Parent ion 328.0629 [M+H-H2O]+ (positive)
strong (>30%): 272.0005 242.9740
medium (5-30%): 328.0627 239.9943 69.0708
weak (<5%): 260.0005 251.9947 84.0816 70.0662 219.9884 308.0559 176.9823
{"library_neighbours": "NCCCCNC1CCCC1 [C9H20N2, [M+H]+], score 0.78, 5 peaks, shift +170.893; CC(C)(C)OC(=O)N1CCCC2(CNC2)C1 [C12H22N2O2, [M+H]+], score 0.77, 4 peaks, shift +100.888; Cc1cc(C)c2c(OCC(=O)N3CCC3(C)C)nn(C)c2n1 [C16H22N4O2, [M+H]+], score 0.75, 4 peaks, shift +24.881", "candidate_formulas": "C10H10ClF2N9O (-0.9 ppm), C12H15F4NO4S (+1.1 ppm), C15H17F2NO2S2 (-2.0 ppm), C9H13F6NO6 (+4.3 ppm); 93 CHNOPSFCl formulas within 10 ppm", "formula": "C12H15F4NO4S", "fragments": "272.0005 C8H6F4NO3S+; 260.0005 C7H6F4NO3S+; 251.9947 C8H5F3NO3S+; 242.9740 C7H3F4O3S+; 239.9943 C7H5F3NO3S+; 69.0708 C5H9+", "groups": "alcohol, sulfonamide, benzene ring, trifluoromethyl, aryl fluoride", "smiles": "FC(F)(F)Oc1cccc(F)c1S(=O)(=O)NCCC(O)CC", "name": "2-fluoro-N-(3-hydroxypentyl)-6-(trifluoromethoxy)benzene-1-sulfonamide", "instrument": "Bruker timsTOF Pro 2", "collision_energy": "20 eV", "ccs": "165.2"}
